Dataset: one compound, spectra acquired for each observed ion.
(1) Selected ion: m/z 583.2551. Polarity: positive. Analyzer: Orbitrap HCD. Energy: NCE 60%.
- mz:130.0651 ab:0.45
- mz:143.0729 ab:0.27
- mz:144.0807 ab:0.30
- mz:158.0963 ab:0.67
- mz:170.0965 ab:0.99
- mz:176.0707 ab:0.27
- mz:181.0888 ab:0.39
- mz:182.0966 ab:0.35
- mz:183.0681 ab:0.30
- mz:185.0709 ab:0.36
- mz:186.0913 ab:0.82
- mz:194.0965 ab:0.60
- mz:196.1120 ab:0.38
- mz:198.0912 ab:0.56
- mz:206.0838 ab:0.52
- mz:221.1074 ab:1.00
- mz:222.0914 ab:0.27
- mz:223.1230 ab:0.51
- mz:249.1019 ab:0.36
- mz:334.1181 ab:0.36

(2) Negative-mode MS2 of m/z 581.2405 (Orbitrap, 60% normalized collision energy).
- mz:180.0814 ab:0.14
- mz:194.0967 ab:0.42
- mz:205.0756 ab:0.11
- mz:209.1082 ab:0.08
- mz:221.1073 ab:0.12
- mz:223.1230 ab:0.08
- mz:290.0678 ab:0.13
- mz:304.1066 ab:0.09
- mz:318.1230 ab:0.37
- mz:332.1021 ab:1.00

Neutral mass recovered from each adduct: 582.2478 from 583.2551 as [M+H]+, 582.2478 from 581.2405 as [M-H]-.
{"formula": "C33H34N4O6", "fragments": "from the [M+H]+ precursor, 221.1074 C15H13N2+; 194.0965 C14H12N+; 186.0913 C12H12NO+; 170.0965 C12H12N+; 158.0963 C11H12N+", "class": "Indoles and derivatives / Pyrroloindoles", "smiles": "COC1C2(O)C(=O)N3C=CC(C)(C)c4[nH]c5ccccc5c4C=C3C(=O)N2C23C(CO)C(C)(C)N2c2ccccc2C13O", "name": "Okaramine D"}
